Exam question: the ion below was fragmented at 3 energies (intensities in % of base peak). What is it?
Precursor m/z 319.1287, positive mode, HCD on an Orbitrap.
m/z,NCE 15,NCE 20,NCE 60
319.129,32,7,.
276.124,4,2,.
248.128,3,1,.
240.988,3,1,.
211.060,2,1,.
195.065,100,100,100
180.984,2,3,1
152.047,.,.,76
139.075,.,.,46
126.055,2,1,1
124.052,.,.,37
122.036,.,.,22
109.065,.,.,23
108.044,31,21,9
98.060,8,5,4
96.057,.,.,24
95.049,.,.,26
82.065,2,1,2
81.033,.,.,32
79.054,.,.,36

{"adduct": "[M+H]+", "fragments": "195.065 C10H11O4+, 152.047 C8H8O3+, 139.075 C8H11O2+, 124.052 C7H8O2+, 122.036 C7H6O2+, 109.065 C7H9O+, 108.044 C6H6NO+", "formula": "C16H18N2O5", "smiles": "COc1cc(C(=O)Nc2onc3c2CCC3)cc(OC)c1OC"}
